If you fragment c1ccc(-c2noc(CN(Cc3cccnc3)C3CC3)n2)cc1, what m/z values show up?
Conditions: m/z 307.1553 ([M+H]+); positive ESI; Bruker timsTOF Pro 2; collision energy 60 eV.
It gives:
strong (>30%): 92.0497 [C6H6N+]
medium (5-30%): 77.0386 [C6H5+] 94.0651 [C6H8N+] 117.0576 [C8H7N+] 131.0610 [C8H7N2+]
weak (<5%): 80.0494 [C5H6N+] 106.0654 [C7H8N+] 120.0816 130.0655 [C9H8N+]
Collision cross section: 168.9
